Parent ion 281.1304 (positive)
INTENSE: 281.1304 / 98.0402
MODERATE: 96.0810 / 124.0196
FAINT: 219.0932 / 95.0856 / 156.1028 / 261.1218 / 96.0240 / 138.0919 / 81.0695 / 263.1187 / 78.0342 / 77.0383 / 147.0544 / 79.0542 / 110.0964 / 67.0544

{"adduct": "[M+H]+", "formula": "C14H17FN2O3", "fragments": "124.0196 C6H3FNO+, 98.0402 C5H5FN+, 96.0810 C6H10N+", "groups": "carboxylic acid, amide, pyridine, aryl fluoride", "smiles": "O=C(O)CC1CCCN(C(=O)c2ccncc2F)CC1", "instrument": "Bruker timsTOF Pro 2", "collision_energy": "20/40/60 eV combined", "ccs": "164.4"}
